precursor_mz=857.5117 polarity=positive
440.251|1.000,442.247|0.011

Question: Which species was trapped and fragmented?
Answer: [2M+Na]+
Question: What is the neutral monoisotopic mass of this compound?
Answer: 417.2603
Question: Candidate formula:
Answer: C21H34F3N3O2
Question: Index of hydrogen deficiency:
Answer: 5
Question: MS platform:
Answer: Bruker timsTOF Pro 2
Question: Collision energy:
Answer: 40 eV
Question: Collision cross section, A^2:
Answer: 284.1
